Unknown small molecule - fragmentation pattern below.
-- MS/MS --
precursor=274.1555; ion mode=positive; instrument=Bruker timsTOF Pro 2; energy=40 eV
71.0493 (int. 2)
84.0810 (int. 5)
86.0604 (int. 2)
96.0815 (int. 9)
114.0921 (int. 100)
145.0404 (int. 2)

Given [M+H]+, one obtains M = 274.1555 - 1.0073 = 273.1482 Da.
Within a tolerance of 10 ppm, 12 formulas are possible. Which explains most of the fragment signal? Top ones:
C15H19N3O2 +1.8 ppm, 100%
C12H20FN3O3 -2.4 ppm, 100%
C13H24NO3P -4.2 ppm, 100%
C14H24ClNO2 -4.9 ppm, 100%
Parsimony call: C15H19N3O2 (+1.8 ppm, RDBE 8) beats C12H20FN3O3, which covers the fragments equally but needs more heteroatom kinds.
Which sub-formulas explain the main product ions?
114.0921 C6H12NO+, loss of C9H8N2O
96.0815 C6H10N+, loss of C9H10N2O2
84.0810 C5H10N+, loss of C10H10N2O2; tetrahydropyridinium (piperidine type)
Conclusion: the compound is N#Cc1ccccc1NC(=O)CCN1CCCC(O)C1, formula C15H19N3O2.
